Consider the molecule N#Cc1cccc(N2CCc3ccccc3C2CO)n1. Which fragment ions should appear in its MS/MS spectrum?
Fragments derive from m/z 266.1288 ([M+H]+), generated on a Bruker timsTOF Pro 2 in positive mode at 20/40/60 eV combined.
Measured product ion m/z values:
248.119 (100) = C16H14N3+ / 129.070 (100) = C10H9+ / 119.086 (90) = C9H11+ / 128.063 (88) = C10H8+ / 266.129 (79) = C16H16N3O+ / 91.055 (59) = C7H7+ / 117.071 (44) = C9H9+ / 127.055 (36) = C10H7+
